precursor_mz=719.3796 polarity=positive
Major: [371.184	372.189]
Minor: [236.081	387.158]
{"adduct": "[2M+Na]+", "formula": "C21H24N4O", "fragments": "371.184 C21H24N4NaO+", "groups": "amide; tertiary amine; benzene ring; pyridine; indole; pyrrolidine", "name": "N-methyl-N-{[(2R,3S)-1-methyl-2-(pyridin-3-yl)pyrrolidin-3-yl]methyl}-1H-indole-2-carboxamide", "smiles": "C(=O)(c1cc2ccccc2[nH]1)N(C)CC1CCN(C)C1c1cccnc1", "instrument": "Bruker timsTOF Pro 2", "collision_energy": "20 eV", "ccs": "268.6"}
